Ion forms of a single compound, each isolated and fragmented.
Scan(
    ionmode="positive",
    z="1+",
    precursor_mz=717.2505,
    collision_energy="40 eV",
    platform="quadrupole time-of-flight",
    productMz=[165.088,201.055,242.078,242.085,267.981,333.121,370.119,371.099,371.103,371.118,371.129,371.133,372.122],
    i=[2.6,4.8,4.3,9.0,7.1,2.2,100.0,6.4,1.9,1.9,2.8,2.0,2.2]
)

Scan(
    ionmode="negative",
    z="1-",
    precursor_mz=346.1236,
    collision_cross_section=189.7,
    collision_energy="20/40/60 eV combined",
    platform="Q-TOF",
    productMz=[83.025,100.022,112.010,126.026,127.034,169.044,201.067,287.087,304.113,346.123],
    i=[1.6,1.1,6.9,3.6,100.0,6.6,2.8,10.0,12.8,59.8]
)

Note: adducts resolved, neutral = 347.1306 from 717.2505 as [2M+Na]+, 347.1309 from 346.1236 as [M-H]-.
{"formula": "C17H21N3O3S", "fragments": "from the [2M+Na]+ precursor, 370.119 C17H21N3NaO3S+; 201.055 C12H9O3+", "smiles": "COc1ccc(C(CC(=O)Nc2nc(C)c(C)s2)NC(C)=O)cc1"}
